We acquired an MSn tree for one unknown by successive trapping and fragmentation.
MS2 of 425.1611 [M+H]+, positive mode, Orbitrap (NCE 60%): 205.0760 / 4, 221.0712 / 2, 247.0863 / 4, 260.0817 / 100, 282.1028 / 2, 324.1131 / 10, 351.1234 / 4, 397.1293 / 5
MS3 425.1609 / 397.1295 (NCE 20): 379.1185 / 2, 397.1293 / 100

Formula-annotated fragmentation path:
C25H21N4O3+, minus C2H4 gives C23H17N4O3+
{"formula": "C25H20N4O3", "name": "ETHYL 3-[2-PHENYL-4-(PYRIDIN-4-YL)PYRIMIDINE-5-AMIDO]BENZOATE", "smiles": "c1(-c2ncc(C(=O)Nc3cccc(C(=O)OCC)c3)c(-c3ccncc3)n2)ccccc1"}
